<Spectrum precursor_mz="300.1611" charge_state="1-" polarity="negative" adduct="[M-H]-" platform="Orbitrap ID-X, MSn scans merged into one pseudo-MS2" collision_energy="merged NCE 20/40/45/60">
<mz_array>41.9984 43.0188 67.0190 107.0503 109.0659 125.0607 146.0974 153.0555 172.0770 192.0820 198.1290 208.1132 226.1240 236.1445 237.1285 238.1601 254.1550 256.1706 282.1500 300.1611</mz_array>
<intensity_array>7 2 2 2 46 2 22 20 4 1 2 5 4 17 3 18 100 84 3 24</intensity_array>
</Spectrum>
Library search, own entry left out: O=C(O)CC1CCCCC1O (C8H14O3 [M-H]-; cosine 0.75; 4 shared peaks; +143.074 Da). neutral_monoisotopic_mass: 301.1678. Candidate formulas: C11H23N7OS (-0.3 ppm), C10H25ClFN5O2 (+1.0 ppm), C18H23NO3 (+1.9 ppm), C16H25F2NS (+2.7 ppm), C13H24ClN5O (+4.8 ppm); 10 CHNOPSFCl formulas within 5 ppm. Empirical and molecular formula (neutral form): C18H23NO3. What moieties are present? carboxylic acid; amide; benzene ring. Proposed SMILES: O=C(O)C1CCCCC1C(=O)Nc1cccc2c1CCCC2. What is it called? 2-(5,6,7,8-tetrahydronaphthalen-1-ylcarbamoyl)cyclohexanecarboxylic acid.
